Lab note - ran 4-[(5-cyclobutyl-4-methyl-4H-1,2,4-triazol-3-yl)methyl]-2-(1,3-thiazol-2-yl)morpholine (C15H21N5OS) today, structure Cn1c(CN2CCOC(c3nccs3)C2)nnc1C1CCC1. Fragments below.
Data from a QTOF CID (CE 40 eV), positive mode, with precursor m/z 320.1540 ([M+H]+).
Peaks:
183.059 : 100 "C8H11N2OS+"; 112.022 : 73 "C5H6NS+"; 98.061 : 20 "C5H8NO+"; 155.065 : 15 "C7H11N2S+"; 150.103 : 13 "C8H12N3+"; 122.072 : 7 "C6H8N3+"; 84.046 : 7 "C4H6NO+"; 153.049 : 7 "C7H9N2S+"; 100.023 : 5 "C4H6NS+"; 165.114 : 3 "C8H13N4+"; 138.103 : 3 "C7H12N3+"; 86.007 : 3 "C3H4NS+"
